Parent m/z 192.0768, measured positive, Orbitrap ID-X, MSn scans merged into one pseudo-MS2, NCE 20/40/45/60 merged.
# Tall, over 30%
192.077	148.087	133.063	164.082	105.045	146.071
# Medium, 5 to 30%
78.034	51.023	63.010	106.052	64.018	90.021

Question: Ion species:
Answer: [M+H]+
Question: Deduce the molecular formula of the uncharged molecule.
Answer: C9H9N3O2
Question: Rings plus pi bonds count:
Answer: 7
Question: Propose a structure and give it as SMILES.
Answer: OC(=O)c1cc(C)nc2c1cnn2C
